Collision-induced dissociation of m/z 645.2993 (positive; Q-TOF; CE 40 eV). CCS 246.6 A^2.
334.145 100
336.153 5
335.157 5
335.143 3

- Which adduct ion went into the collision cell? [2M+Na]+
- Composition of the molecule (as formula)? C17H18FN5
- Interpreted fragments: 334.145 C17H18FN5Na+
